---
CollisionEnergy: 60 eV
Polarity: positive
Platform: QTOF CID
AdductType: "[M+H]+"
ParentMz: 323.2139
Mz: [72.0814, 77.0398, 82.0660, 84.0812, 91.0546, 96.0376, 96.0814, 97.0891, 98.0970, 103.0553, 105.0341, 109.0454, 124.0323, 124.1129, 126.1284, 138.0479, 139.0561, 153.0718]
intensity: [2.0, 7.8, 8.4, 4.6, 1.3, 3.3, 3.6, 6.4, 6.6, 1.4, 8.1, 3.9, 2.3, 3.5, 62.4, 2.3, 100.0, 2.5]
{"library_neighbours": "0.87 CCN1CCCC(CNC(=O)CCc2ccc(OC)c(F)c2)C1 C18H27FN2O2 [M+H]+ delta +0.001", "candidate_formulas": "C11H27FN8S (+0.9 ppm), C18H27FN2O2 (+3.0 ppm), C11H24F2N8O (+7.8 ppm); 18 CHNOPSFCl formulas within 10 ppm", "formula": "C18H27FN2O2", "fragments": "139.0561 C8H8FO+, 126.1284 C8H16N+, 105.0341 C7H5O+, 98.0970 C6H12N+, 82.0660 C5H8N+", "diagnostic_ions": "109.0454 = fluorobenzyl; 84.0812 = tetrahydropyridinium (piperidine type)", "smiles": "CCN1CCC(CNC(=O)CCc2ccc(OC)c(F)c2)CC1", "name": "N-[(1-ethylpiperidin-4-yl)methyl]-3-(3-fluoro-4-methoxyphenyl)propanamide"}
